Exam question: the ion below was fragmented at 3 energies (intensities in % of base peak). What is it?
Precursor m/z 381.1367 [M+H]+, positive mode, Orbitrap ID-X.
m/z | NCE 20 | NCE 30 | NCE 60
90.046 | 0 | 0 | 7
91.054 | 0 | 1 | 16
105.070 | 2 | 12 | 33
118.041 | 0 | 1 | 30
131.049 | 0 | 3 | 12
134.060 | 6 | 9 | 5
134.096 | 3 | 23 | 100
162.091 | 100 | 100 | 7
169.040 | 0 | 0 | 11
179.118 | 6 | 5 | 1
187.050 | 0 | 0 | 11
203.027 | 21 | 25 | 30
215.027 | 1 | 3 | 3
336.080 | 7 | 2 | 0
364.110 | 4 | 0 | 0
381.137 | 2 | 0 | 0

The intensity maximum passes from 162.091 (C10H12NO+) at low energy to 134.096 (C9H12N+) at high energy.
Question: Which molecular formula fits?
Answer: C20H20N4O2S
Question: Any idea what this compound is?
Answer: N-{[4-(dimethylcarbamoyl)phenyl]methyl}-5-(phenylamino)-1,3-thiazole-4-carboxamide
Question: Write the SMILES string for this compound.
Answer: CN(C)C(=O)c1ccc(CNC(=O)c2ncsc2Nc2ccccc2)cc1
